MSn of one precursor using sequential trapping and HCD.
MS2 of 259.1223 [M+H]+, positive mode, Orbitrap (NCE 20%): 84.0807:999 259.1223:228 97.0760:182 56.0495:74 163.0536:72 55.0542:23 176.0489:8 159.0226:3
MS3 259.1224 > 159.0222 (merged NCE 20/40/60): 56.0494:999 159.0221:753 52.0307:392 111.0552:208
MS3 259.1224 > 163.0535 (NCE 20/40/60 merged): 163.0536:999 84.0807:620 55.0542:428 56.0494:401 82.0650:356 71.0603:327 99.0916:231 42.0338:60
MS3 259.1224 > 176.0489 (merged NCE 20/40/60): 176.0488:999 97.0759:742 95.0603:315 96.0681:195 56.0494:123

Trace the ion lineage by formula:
C10H19N4O2S+ -(C5H12N2)-> C5H7N2O2S+
C10H19N4O2S+ -(C5H8N2)-> C5H11N2O2S+
C10H19N4O2S+ -(C5H9N)-> C5H10N3O2S+
Top-ranked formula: C10H18N4O2S
Enter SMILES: Cc1c(S(=O)(=O)NC2CCNCC2)cnn1C
